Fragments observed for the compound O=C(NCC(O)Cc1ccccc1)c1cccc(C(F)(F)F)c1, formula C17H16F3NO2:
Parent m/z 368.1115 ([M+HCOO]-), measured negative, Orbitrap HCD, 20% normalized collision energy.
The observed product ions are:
{"mass_to_charge": [322.1052,304.0948,230.0427,44.9977], "h": [999,152,456,74]}
